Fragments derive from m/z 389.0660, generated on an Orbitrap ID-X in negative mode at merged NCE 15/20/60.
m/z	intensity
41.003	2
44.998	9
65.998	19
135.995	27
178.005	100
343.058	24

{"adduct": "[M+HCOO]-", "neutral_mass": "344.0676", "candidate_formulas": "C13H16N2O7S (-0.1 ppm), C16H13ClN4O3 (+0.5 ppm), C10H18Cl2F4N2O2 (-1.0 ppm), C13H22ClFO3S2 (-1.4 ppm), C7H17F4N4O3PS (-5.0 ppm); 58 CHNOPSFCl formulas within 5 ppm", "formula": "C16H13ClN4O3", "smiles": "Cn1nc(C(=O)NCc2cc(-c3ccc(Cl)cc3)on2)ccc1=O"}
